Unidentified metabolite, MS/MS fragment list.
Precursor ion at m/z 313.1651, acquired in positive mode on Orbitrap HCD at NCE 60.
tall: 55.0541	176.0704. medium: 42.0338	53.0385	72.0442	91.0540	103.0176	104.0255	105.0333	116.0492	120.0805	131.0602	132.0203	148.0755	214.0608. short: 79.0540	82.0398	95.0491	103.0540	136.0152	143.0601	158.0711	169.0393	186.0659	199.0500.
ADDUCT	[M+H]+
FORMULA	C17H20N4O2
NAME	N4-[1-(cyclopropylmethyl)-1H-pyrazol-4-yl]-N1,N1-dimethylbenzene-1,4-dicarboxamide
SMILES	C(C1CC1)n1cc(NC(=O)c2ccc(C(=O)N(C)C)cc2)cn1
